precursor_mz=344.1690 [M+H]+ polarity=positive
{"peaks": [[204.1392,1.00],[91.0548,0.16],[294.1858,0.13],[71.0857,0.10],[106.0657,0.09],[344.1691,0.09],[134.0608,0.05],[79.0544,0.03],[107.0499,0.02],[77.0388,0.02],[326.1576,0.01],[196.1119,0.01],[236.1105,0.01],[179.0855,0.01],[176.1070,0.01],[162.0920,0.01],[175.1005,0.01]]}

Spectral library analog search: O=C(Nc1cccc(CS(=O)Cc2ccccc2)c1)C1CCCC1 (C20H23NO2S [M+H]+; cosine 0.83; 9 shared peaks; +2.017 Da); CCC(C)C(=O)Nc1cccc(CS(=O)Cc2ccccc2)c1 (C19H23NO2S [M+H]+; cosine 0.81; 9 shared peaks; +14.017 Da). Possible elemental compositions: C10H26FN7OS2 (-2.1 ppm), C20H25NO2S (+3.3 ppm), C15H25F4NOS (+7.1 ppm); 43 CHNOPSFCl formulas within 10 ppm. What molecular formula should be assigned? C20H25NO2S. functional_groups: amide, benzene ring. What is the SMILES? CCC(C)(C)C(=O)Nc1cccc(CS(=O)Cc2ccccc2)c1. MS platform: Bruker timsTOF Pro 2. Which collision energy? stepped 20/40/60 eV. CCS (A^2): 183.7.
